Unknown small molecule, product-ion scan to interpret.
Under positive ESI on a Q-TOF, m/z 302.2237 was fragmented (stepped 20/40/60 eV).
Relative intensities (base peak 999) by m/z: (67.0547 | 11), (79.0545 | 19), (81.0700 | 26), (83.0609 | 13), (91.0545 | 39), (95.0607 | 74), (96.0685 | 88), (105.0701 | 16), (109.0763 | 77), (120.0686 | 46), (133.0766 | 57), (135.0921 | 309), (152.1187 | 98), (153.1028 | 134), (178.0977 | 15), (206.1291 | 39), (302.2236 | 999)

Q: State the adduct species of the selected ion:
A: [M+H]+
Q: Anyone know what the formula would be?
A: C18H27N3O
Q: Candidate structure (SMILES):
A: Cc1cn2c(n1)CCC(NC(=O)C1CC1C1CCCCC1)C2
Q: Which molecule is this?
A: 2-cyclohexyl-N-{2-methyl-5H,6H,7H,8H-imidazo[1,2-a]pyridin-6-yl}cyclopropane-1-carboxamide
